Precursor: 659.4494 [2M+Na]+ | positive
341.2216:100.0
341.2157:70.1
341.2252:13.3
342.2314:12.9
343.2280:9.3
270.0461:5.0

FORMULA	C19H30N2O2
INSTRUMENT	Bruker timsTOF Pro 2
COLLISION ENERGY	40 eV
CCS	259.1
